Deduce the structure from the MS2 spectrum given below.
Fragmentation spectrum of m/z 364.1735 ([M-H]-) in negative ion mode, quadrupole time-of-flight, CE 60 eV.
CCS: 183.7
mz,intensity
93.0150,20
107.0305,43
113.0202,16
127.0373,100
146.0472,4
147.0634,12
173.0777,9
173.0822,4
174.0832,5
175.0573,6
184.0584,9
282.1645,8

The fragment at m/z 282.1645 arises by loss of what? CH3FO3
What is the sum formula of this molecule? C20H25F2NO3
Determine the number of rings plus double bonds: 8
Structure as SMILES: O=C(O)CC1(CN2C3CCC2CC(O)(Cc2ccc(F)cc2F)C3)CC1
